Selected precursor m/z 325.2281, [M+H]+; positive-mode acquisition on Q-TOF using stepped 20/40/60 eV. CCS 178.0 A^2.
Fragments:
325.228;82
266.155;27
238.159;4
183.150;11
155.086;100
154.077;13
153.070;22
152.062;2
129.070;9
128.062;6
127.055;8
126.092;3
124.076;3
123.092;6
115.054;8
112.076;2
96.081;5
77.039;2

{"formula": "C21H28N2O", "smiles": "CC(C)NC(=O)C1CCN(CCc2ccc3ccccc3c2)CC1", "name": "1-[2-(naphthalen-2-yl)ethyl]-N-(propan-2-yl)piperidine-4-carboxamide"}
